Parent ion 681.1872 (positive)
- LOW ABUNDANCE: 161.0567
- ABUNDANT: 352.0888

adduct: [2M+Na]+
formula: C14H14F3N3O3
instrument: Bruker timsTOF Pro 2
collision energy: 40 eV
ccs: 258.4
